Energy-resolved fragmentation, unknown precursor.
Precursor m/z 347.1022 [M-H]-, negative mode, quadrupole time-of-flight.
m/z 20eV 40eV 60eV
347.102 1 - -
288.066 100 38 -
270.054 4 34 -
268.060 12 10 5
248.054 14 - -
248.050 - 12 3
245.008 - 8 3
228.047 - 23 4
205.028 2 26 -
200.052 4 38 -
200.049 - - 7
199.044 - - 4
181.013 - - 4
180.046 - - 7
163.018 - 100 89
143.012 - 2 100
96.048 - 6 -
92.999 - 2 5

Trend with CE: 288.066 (C13H10F4NO2-) dominant early, 143.012 (C7H2F3-) dominant late.
Chemical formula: C15H16F4N2O3
Elucidated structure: NC(=O)CC1(O)CCCN(C(=O)c2cc(F)cc(C(F)(F)F)c2)C1
